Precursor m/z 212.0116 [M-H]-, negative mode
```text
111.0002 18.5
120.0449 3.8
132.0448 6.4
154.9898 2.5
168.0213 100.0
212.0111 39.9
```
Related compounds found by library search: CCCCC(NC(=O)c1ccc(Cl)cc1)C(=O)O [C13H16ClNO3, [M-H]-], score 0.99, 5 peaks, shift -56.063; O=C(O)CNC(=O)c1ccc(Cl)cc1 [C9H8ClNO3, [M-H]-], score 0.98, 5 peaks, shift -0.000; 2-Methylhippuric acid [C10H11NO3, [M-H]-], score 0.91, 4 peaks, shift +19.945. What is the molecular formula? C9H8ClNO3. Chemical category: Organic acids and derivatives / Carboxylic acids and derivatives. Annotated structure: O=C(O)CNC(=O)c1cccc(Cl)c1. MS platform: Orbitrap ID-X. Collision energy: NCE 20.
